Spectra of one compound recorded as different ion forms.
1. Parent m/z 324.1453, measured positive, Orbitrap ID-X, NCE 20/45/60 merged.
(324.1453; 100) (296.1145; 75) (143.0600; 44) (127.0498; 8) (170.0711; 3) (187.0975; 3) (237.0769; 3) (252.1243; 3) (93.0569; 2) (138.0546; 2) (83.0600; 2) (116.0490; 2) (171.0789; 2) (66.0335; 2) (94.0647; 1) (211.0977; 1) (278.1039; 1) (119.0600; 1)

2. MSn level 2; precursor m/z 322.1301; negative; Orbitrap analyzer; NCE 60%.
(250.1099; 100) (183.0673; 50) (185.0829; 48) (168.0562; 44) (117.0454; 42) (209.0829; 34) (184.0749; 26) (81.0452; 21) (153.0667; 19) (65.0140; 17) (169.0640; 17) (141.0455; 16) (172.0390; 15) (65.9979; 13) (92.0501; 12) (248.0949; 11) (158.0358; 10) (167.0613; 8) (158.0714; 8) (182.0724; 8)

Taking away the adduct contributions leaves 323.1380 from 324.1453 as [M+H]+, 323.1374 from 322.1301 as [M-H]-.
Formula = C17H17N5O2
Fragments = from the [M-H]- precursor, 250.1099 C14H12N5-, 185.0829 C10H9N4-, 183.0673 C10H7N4-, 168.0562 C10H6N3-, 117.0454 C7H5N2-
Smiles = CCOC(=O)c1cnn(-c2cc(Nc3ccccc3)ncn2)c1C
